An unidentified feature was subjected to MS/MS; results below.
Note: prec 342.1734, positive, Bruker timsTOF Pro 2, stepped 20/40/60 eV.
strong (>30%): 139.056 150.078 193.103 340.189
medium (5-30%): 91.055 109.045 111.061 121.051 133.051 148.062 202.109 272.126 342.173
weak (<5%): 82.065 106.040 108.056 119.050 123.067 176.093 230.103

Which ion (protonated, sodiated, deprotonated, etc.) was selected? [M+H]+. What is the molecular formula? C18H20FN5O. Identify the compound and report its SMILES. CC(Nc1ncnc2c1ncn2C)c1ccc(OCC2CC2)c(F)c1.
